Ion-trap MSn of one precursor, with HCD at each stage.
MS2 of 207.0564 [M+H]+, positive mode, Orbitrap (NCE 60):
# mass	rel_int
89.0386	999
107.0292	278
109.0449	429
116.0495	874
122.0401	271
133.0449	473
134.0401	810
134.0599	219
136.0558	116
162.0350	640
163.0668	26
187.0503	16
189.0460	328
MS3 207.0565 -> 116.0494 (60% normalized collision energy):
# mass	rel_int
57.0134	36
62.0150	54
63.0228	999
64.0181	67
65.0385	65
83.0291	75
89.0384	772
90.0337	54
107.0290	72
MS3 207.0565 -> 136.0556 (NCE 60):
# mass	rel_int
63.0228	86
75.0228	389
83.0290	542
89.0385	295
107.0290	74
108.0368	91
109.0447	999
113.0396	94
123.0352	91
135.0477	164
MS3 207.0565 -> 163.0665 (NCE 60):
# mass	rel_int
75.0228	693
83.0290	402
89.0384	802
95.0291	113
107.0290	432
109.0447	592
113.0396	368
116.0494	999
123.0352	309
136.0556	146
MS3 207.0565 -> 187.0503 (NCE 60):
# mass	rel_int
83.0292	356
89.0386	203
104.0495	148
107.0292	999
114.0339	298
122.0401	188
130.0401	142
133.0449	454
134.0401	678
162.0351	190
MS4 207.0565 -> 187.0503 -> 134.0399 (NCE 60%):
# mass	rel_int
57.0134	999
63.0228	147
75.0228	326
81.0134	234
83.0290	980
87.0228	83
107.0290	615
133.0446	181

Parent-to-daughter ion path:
C10H8FN2O2+ -(CO2)-> C9H8FN2+
C10H8FN2O2+ -(FH)-> C10H7N2O2+
{"formula": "C10H7FN2O2", "smiles": "O=C(O)c1cn[nH]c1-c1ccccc1F", "name": "3-(2-FLUOROPHENYL)-1H-PYRAZOLE-4-CARBOXYLIC ACID"}
